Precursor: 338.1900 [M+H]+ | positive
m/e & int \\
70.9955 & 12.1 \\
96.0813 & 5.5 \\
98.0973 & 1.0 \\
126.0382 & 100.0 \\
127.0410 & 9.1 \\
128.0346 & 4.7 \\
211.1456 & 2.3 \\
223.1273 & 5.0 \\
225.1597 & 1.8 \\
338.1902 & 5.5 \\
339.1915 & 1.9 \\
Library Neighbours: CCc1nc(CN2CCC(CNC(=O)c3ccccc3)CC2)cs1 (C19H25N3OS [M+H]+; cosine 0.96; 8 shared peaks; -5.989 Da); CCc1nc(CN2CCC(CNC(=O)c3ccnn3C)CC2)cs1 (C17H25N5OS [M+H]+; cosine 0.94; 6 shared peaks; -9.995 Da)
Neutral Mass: 337.1824
Candidate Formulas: C17H27N3O2S (+1.0 ppm), C14H25F6NO (-3.9 ppm), C16H32ClNO2S (-4.5 ppm), C12H25F2N7S (-9.8 ppm); 28 CHNOPSFCl formulas within 10 ppm
Formula: C17H27N3O2S
Smiles: CCc1nc(CN2CCC(CNC(=O)C3CCOC3)CC2)cs1
Name: N-({1-[(2-ethyl-1,3-thiazol-4-yl)methyl]piperidin-4-yl}methyl)oxolane-3-carboxamide
Instrument: Bruker timsTOF Pro 2
Collision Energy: 40 eV
Ccs: 182.8
